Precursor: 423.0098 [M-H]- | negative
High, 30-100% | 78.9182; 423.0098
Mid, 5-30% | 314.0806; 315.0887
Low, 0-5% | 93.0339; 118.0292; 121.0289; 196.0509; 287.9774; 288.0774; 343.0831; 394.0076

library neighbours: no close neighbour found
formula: C19H13BrN4O3
neutral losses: BrH (hydrogen bromide) to 343.0831
name: 3-{3-[(2H-1,3-BENZODIOXOL-5-YL)AMINO]-6-BROMOIMIDAZO[1,2-A]PYRAZIN-2-YL}PHENOL
smiles: Oc1cccc(-c2nc3cnc(Br)cn3c2Nc2ccc3c(c2)OCO3)c1
instrument: Orbitrap ID-X
collision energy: merged NCE 20/45/60
